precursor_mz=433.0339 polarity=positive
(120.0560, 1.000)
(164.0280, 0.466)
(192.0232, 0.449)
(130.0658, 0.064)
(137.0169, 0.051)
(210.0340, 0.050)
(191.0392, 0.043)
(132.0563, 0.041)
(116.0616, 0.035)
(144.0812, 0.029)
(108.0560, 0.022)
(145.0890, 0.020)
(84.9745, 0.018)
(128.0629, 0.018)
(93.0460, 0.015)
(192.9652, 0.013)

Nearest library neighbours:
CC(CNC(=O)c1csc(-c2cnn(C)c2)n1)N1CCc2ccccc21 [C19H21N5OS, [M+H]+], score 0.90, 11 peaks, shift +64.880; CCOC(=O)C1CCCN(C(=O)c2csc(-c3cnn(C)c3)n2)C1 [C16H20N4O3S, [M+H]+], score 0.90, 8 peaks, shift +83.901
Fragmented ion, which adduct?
[M+H]+
Deduce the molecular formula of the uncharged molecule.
C18H17BrN4O2S
Peak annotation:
192.0232 C8H6N3OS+; 191.0392 C8H7N4S+; 164.0280 C7H6N3S+; 137.0169 C6H5N2S+; 130.0658 C9H8N+
Structure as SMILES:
N1(C(=O)c2csc(-c3cnn(C)c3)n2)CCOC(c2ccc(Br)cc2)C1
Record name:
2-(4-bromophenyl)-4-[2-(1-methyl-1H-pyrazol-4-yl)-1,3-thiazole-4-carbonyl]morpholine
Which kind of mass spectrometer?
Bruker timsTOF Pro 2
Energy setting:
60 eV
Collision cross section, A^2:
197.1
